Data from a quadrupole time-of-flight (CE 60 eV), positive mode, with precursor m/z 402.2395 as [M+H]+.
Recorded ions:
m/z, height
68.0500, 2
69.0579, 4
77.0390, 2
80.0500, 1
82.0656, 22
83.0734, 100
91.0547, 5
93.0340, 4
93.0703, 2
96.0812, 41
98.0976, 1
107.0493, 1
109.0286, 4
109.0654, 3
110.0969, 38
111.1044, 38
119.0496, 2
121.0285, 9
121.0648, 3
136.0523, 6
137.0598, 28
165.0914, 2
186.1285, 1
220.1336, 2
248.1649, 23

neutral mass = 401.2315
precursor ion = C22H32N3O4+
formula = C22H31N3O4
rdbe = 9
groups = tertiary amine; benzene ring; piperidine
smiles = CCOc1ccccc1OCCN1CCCCC1c1nnc(C2CCOCC2)o1
name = 1-[2-(2-ethoxyphenoxy)ethyl]-2-[5-(oxan-4-yl)-1,3,4-oxadiazol-2-yl]piperidine
